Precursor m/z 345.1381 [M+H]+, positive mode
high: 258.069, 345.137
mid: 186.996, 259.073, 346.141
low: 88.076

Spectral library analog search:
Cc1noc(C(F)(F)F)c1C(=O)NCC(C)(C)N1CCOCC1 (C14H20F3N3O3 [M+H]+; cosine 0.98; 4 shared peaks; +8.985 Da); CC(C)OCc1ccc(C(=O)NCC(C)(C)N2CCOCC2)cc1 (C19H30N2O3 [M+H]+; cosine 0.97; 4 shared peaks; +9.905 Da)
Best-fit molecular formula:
C16H22ClFN2O3
Note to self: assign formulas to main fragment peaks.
258.069 C12H14ClFNO2+; 186.996 C8H5ClFO2+; 88.076 C4H10NO+
Loss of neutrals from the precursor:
C4H9NO (morpholine) to 258.069
What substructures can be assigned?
amide, methoxy, tertiary amine, benzene ring, morpholine, aryl fluoride, aryl chloride
Report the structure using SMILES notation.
COc1cc(Cl)c(F)c(C(=O)NCC(C)(C)N2CCOCC2)c1
What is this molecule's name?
3-chloro-2-fluoro-5-methoxy-N-[2-methyl-2-(morpholin-4-yl)propyl]benzamide
Instrument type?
Bruker timsTOF Pro 2
Collision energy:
20 eV
Collision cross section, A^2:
179.7
